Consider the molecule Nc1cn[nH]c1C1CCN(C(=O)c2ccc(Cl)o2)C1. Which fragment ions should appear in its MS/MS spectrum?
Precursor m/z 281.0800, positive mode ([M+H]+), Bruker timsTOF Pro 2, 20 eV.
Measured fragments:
productMz: 82.0662 y: 0.020 ann: C5H8N+
productMz: 92.0499 y: 0.038 ann: C6H6N+
productMz: 109.0765 y: 0.067 ann: C6H9N2+
productMz: 119.0610 y: 0.160 ann: C7H7N2+
productMz: 124.0876 y: 0.047 ann: C6H10N3+
productMz: 128.9743 y: 0.153 ann: C5H2ClO2+
productMz: 134.0724 y: 0.035
productMz: 136.0874 y: 0.433 ann: C7H10N3+
productMz: 158.0009 y: 0.022 ann: C6H5ClNO2+
productMz: 162.0671 y: 0.067 ann: C8H8N3O+
productMz: 179.0934 y: 1.000 ann: C8H11N4O+
productMz: 198.0324 y: 0.097 ann: C9H9ClNO2+
productMz: 281.0808 y: 0.696 ann: C12H14ClN4O2+
